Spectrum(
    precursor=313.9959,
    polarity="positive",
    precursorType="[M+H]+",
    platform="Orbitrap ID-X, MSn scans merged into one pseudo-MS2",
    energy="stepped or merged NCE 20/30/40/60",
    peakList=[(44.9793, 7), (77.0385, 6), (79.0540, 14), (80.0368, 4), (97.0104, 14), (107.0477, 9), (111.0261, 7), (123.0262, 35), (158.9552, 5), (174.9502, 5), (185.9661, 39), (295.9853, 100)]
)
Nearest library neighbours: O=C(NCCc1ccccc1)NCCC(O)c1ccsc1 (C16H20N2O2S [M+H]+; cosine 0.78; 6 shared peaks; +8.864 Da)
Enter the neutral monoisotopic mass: 312.9884
Formula: C11H12BrN3OS
What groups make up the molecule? alcohol; thiophene; pyrimidine; aryl bromide
Assigned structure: Cc1ccsc1C(O)CNc1ncc(Br)cn1
